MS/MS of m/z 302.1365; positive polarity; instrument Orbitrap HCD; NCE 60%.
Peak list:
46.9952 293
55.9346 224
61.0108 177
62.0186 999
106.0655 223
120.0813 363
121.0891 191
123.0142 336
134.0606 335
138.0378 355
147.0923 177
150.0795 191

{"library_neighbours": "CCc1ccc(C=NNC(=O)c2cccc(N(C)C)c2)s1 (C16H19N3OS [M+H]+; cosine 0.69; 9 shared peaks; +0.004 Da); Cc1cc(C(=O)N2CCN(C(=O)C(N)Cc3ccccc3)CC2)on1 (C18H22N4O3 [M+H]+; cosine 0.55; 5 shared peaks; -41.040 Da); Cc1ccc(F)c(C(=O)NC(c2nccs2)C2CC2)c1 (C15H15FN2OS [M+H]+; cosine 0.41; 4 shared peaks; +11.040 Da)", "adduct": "[M+H]+", "candidate_formulas": "C15H18F3NO2 (+0.9 ppm), C8H18F3N7S (-1.4 ppm), C7H21Cl2N9 (-1.6 ppm), C9H20FN3O7 (+2.3 ppm), C12H25ClFNO2S (+4.5 ppm); 17 CHNOPSFCl formulas within 5 ppm", "formula": "C15H18F3NO2", "smiles": "CC1(CNC(=O)c2cccc(C(F)(F)F)c2)CCOCC1"}
